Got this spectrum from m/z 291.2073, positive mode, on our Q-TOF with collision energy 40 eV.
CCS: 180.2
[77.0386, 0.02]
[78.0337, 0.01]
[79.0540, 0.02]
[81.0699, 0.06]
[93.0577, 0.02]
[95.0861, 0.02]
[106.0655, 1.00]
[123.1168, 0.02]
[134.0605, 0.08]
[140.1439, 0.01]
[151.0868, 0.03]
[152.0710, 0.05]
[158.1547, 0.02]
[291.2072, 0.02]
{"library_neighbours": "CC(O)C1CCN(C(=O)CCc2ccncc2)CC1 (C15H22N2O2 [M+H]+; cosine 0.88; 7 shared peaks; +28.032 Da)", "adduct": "[M+H]+", "neutral_mass": "290.1994", "formula": "C17H26N2O2", "fragments": "151.0868 C8H11N2O+; 134.0605 C8H8NO+; 106.0655 C7H8N+; 81.0699 C6H9+", "smiles": "O=C(CCc1ccncc1)NC(CO)CC1CCCCC1"}
